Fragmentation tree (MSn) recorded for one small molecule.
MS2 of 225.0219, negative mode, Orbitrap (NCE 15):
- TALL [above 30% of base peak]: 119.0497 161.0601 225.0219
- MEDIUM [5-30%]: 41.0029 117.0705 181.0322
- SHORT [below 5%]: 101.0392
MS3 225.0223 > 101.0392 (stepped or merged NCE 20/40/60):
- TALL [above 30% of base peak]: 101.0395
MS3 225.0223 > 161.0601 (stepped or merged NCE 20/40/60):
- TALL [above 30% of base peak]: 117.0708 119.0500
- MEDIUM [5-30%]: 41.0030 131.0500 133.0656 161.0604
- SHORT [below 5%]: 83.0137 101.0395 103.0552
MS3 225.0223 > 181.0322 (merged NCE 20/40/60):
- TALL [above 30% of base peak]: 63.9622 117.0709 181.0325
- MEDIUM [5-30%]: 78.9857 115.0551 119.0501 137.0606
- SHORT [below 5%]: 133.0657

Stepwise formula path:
C10H9O4S- -(C2H4O4S)-> C8H5-
C10H9O4S- -(O2S)-> C10H9O2-
C10H9O4S- -(CO2)-> C9H9O2S-
Adduct: [M-H]-
Formula: C10H10O4S
Smiles: O=C(O)CC1CS(=O)(=O)c2ccccc21
